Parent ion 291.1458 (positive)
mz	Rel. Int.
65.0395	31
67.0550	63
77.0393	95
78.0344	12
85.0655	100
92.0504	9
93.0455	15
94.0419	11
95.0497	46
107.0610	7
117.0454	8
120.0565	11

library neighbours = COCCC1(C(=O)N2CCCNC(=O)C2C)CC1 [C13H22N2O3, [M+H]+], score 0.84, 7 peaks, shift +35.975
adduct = [M+H]+
neutral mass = 290.1379
formula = C14H18N4O3
fragments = 117.0454 C7H5N2+; 107.0610 C6H7N2+; 93.0455 C5H5N2+; 85.0655 C5H9O+; 67.0550 C5H7+; 65.0395 C5H5+
smiles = C(COC)C1(c2nc(-c3cnc(OCC)cn3)no2)CC1
instrument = Bruker timsTOF Pro 2
collision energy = 60 eV
ccs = 166.9
